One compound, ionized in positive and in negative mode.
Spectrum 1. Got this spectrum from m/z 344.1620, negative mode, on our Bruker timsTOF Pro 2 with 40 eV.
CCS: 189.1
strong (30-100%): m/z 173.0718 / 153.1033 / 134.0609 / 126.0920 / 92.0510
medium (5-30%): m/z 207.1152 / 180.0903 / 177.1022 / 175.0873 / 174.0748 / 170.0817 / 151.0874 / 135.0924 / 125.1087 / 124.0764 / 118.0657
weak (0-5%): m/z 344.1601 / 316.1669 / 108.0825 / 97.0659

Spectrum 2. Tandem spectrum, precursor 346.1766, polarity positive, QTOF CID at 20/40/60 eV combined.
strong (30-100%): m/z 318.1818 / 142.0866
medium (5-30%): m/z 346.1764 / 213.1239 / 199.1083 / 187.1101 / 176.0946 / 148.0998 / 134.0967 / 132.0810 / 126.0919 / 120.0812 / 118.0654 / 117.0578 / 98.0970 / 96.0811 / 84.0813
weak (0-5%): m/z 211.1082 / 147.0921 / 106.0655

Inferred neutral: 345.1693 from 344.1620 as [M-H]-; 345.1693 from 346.1766 as [M+H]+
Top-ranked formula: C18H23N3O4. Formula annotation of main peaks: from the [M-H]- precursor, 173.0718 C10H9N2O-; 153.1033 C8H13N2O-; 134.0609 C8H8NO-; 126.0920 C7H12NO-; 92.0510 C6H6N-. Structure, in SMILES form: C1CN(c2ccccc2)C(=O)CN1C1CCCCN(CC(=O)O)C1=O. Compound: 2-[2-oxo-3-(3-oxo-4-phenylpiperazin-1-yl)azepan-1-yl]acetic acid.
